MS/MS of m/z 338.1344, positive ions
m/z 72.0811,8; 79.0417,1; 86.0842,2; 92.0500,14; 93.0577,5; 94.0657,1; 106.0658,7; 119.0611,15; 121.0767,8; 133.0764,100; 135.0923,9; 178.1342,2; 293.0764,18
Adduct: [M+H]+
Formula: C16H20FN3O2S
Rdbe: 8
Smiles: CN(C)CCN(Cc1ccccn1)S(=O)(=O)c1cccc(F)c1
Name: N-[2-(dimethylamino)ethyl]-3-fluoro-N-[(pyridin-2-yl)methyl]benzene-1-sulfonamide
Instrument: Bruker timsTOF Pro 2
Collision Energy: 40 eV
Ccs: 172.0
